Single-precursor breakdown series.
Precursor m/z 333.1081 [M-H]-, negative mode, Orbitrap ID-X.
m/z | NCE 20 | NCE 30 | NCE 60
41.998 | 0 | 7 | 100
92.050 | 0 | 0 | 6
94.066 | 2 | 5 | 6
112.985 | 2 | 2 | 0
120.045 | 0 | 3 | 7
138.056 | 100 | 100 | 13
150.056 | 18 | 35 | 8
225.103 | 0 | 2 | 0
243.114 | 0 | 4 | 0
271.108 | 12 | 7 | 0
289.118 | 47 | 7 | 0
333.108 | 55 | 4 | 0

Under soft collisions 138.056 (C7H8NO2-) leads; under hard collisions 41.998 (CNO-) leads.
- Formula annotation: C16H18N2O6
- Which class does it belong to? Amino acids, peptides, and analogues
- Library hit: (1S,2S,4S,5R,6S)-2-amino-4-((3-methoxybenzene-1-carbonyl)amino)bicyclo(3.1.0)hexane-2,6-dicarboxylic acid
- Write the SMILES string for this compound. COc1cccc(C(=O)NC2CC(N)(C(=O)O)C3C(C(=O)O)C23)c1
